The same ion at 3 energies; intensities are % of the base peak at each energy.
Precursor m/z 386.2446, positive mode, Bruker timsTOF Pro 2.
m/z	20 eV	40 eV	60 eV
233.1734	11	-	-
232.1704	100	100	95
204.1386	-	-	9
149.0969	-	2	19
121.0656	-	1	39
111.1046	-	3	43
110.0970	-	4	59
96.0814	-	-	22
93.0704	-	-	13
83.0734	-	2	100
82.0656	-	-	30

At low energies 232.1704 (C15H22NO+) dominates the spectrum; 83.0734 (C5H9N+) does so at high energies.
In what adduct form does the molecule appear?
[M+H]+
List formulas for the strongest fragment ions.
232.1704 C15H22NO+, 149.0969 C10H13O+, 121.0656 C8H9O+, 111.1046 C7H13N+, 110.0970 C7H12N+, 96.0814 C6H10N+, 93.0704 C7H9+, 83.0734 C5H9N+
Anyone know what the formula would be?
C22H31N3O3
Q: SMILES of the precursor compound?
CCc1cccc(OCCN2CCCCC2c2nnc(C3CCOCC3)o2)c1
